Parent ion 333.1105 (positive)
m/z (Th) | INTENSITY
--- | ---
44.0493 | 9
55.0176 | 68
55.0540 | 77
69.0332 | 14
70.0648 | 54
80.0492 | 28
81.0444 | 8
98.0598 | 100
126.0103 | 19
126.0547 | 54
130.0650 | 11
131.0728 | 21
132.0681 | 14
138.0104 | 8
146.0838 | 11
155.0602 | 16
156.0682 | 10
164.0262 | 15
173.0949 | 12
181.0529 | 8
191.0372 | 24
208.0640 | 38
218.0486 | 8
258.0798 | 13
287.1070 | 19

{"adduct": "[M+H]+", "formula": "C16H17ClN4O2", "smiles": "c1cc(Cl)ccc1-n1cc(C)c(NC(=O)C2CCNC(=O)C2)n1", "instrument": "Orbitrap ID-X", "collision_energy": "60% (normalized)"}
